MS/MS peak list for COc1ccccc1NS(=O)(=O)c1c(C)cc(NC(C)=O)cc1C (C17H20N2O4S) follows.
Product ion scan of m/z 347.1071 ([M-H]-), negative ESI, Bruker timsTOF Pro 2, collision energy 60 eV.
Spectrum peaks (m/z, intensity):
n,m/z,norm. int.,annotation
1,120.0822,999,C8H10N-
2,162.0922,571,C10H12NO-
3,92.0502,396,C6H6N-
4,137.0300,318,
5,208.0435,312,C10H10NO2S-
6,180.0489,257,C9H10NOS-
7,147.0567,167,
8,93.0337,119,C6H5O-
9,146.0610,93,C9H8NO-
10,107.0382,67,C6H5NO-
11,223.0880,65,
12,79.9568,59,O3S-
13,120.0459,59,C7H6NO-
14,161.0837,59,
15,224.0967,48,
16,253.0981,44,
17,267.1132,44,
18,79.9814,40,H2NO2S-
19,134.0612,36,
20,255.0578,29,
Collision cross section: 182.1
